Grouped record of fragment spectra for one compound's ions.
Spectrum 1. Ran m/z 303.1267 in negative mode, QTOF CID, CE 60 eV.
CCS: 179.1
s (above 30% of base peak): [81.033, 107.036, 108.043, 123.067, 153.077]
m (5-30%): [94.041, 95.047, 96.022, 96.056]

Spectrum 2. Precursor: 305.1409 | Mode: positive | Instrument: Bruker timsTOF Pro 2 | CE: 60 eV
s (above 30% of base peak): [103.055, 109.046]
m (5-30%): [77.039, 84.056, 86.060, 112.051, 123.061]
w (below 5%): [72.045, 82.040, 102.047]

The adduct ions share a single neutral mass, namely 304.1340 from 303.1267 as [M-H]-, 304.1336 from 305.1409 as [M+H]+.
1. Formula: C15H17FN4O2
2. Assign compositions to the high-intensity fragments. from the [M-H]- precursor, 153.077 C6H9N4O-, 123.067 C5H7N4-, 107.036 C4H3N4-, 94.041 C4H4N3-, 81.033 C5H5O-
3. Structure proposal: O=C(CCc1ccccc1F)N1CCOC(c2nc[nH]n2)C1
